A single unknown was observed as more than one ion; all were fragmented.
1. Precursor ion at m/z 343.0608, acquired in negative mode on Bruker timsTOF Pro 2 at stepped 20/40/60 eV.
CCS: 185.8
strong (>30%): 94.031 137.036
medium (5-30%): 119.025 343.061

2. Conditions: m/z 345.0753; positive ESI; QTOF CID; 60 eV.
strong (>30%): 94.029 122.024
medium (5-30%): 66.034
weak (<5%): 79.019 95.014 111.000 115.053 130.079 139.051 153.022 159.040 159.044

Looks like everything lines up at 344.0681 from 343.0608 as [M-H]-, 344.0680 from 345.0753 as [M+H]+ neutral.
FORMULA: C16H13ClN4O3
FRAGMENTS: from the [M-H]- precursor, 137.036 C6H5N2O2-; 119.025 C6H3N2O-; 94.031 C5H4NO-
SMILES: O=C(NCCc1nc(-c2cccc(Cl)c2)no1)c1ccc(O)nc1
NAME: N-{2-[3-(3-chlorophenyl)-1,2,4-oxadiazol-5-yl]ethyl}-6-hydroxypyridine-3-carboxamide
